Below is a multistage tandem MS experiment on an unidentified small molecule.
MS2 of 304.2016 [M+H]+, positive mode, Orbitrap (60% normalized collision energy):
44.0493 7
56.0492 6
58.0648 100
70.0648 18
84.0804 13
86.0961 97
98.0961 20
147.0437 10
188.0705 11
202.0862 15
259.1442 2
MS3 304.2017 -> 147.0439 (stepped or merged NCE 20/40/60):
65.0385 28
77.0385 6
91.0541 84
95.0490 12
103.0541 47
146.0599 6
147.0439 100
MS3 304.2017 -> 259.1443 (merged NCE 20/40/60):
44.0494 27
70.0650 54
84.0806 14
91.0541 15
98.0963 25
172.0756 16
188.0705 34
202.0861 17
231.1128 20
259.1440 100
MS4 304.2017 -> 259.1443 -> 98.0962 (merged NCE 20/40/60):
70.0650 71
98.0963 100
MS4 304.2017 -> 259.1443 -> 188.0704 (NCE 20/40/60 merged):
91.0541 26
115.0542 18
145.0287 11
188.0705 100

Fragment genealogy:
C17H26N3O2+ -(C8H19N3)-> C9H7O2+
C17H26N3O2+ -(C2H7N)-> C15H19N2O2+ -(C9H7NO2)-> C6H12N+
C17H26N3O2+ -(C2H7N)-> C15H19N2O2+ -(C4H9N)-> C11H10NO2+
Molecular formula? C17H25N3O2
Inferred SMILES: CN(C)CCCNCCCNc1cc(=O)oc2ccccc12
